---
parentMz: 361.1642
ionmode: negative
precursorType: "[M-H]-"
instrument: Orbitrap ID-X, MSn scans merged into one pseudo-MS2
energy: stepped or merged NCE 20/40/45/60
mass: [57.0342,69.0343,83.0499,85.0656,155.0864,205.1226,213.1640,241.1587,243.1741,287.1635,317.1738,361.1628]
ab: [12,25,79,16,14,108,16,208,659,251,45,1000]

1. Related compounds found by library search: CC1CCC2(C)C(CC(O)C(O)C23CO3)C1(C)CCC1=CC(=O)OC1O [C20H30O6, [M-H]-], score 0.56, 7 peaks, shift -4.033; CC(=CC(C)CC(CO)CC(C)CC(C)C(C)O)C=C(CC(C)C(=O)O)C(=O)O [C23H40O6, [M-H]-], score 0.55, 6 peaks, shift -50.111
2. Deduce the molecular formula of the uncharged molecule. C20H26O6
3. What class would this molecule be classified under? Prenol lipids / Terpene lactones
4. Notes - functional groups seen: lactone, alcohol
5. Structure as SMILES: CC1CCC23COC(=O)C2=CC(O)CC3C1(C)CCC1=CC(O)OC1=O
